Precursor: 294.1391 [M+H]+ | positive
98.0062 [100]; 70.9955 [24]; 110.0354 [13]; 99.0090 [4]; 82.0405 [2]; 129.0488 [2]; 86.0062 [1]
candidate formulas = C10H20FN5O2S (-1.2 ppm), C13H19N5OS (+2.7 ppm), C11H24N3O2PS (-2.9 ppm), C14H20N3O2P (+8.6 ppm), C17H21ClFN (-9.7 ppm); 22 CHNOPSFCl formulas within 10 ppm
formula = C13H19N5OS
rdbe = 7
smiles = CN(Cc1cscn1)C(=O)Nc1cnn(C(C)(C)C)c1
instrument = Bruker timsTOF Pro 2
collision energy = 60 eV
ccs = 173.2
